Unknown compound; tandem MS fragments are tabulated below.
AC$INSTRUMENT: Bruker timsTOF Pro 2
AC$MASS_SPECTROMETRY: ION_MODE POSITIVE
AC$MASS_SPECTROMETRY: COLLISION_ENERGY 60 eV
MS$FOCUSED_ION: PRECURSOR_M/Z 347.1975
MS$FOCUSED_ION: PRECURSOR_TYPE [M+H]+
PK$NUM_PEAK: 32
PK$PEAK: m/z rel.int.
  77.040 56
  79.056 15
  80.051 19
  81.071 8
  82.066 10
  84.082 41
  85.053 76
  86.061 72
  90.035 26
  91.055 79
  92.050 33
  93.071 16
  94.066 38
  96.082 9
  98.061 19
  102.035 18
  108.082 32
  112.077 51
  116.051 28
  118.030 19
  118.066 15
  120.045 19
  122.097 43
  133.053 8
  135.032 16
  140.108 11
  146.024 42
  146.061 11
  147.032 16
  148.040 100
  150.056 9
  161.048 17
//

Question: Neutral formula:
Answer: C19H26N2O4
Question: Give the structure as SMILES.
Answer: COc1cc(C#N)ccc1OCCN1CCOCC1C1CCCC1O
